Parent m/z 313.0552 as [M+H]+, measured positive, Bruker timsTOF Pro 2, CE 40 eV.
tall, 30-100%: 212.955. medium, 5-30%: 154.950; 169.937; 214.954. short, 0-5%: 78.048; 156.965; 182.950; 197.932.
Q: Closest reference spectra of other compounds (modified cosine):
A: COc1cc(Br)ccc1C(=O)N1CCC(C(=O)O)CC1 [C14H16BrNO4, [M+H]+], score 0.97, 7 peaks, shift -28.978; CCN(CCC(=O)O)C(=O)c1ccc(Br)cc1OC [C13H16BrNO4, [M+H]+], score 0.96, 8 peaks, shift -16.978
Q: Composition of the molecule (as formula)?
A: C13H17BrN2O2
Q: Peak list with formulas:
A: 212.955 C8H6BrO2+; 197.932 C7H3BrO2+; 169.937 C6H3BrO+; 154.950 C6H4Br+
Q: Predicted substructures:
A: amide, methoxy, primary amine, benzene ring, piperidine, aryl bromide
Q: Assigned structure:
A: COc1cc(Br)ccc1C(=O)N1CCC(N)CC1
Q: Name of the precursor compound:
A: 1-(4-bromo-2-methoxybenzoyl)piperidin-4-amine
